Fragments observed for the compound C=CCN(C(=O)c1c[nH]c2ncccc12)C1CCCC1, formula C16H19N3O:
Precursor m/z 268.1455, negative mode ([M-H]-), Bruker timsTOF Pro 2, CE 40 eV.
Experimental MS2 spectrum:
116.038 999
144.033 688
117.045 420
157.077 210
198.067 137
115.029 89
226.098 74
CCS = 168.1
